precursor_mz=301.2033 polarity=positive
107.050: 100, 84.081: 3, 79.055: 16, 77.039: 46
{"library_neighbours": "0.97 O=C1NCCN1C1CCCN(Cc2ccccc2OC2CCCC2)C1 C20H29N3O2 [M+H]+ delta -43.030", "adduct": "[M+H]+", "formula": "C17H24N4O", "fragments": "107.050 C7H7O+; 79.055 C6H7+; 77.039 C6H5+", "diagnostic_ions": "77.039 = phenyl", "smiles": "CC(C)Oc1cccc(CN2CCCC2Cn2cncn2)c1", "instrument": "Bruker timsTOF Pro 2", "collision_energy": "60 eV", "ccs": "174.6"}
